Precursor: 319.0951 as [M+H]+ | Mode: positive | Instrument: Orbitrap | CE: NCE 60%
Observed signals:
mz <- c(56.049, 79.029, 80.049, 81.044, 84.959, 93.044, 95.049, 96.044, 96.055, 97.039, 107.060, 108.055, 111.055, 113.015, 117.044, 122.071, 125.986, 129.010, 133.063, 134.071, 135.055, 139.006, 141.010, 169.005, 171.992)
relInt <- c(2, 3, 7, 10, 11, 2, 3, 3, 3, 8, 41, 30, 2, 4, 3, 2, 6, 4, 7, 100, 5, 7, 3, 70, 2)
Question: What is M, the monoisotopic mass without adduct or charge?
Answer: 318.0884
Question: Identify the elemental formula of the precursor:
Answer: C15H16ClN4O2+
Question: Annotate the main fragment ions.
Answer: 169.005 C8H6ClO2+; 134.071 C7H8N3+; 108.055 C5H6N3+; 107.060 C6H7N2+; 81.044 C4H5N2+
Question: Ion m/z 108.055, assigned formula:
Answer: C5H6N3+
Question: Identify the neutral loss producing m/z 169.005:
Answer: C7H10N4
Question: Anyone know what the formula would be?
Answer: C15H15ClN4O2
Question: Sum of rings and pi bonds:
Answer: 10
Question: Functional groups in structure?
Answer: amide, methoxy, aniline nitrogen, benzene ring, aryl chloride
Question: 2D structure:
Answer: COc1ccc(Cl)cc1C(=O)NC1CN(c2cnccn2)C1
Question: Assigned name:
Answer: 5-chloro-2-methoxy-N-[1-(pyrazin-2-yl)azetidin-3-yl]benzamide
